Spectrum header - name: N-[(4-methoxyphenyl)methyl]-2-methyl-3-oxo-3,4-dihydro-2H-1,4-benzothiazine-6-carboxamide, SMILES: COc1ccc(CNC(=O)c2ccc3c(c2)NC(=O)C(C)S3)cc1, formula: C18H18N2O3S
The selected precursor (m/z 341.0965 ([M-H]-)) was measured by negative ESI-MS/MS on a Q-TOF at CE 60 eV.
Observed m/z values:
**above 30% of base peak** 123.0148, 132.9986, 177.0260
**5-30%** 118.0278, 134.0061, 143.0368, 149.0289, 191.0290
Ion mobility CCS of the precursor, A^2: 193.7
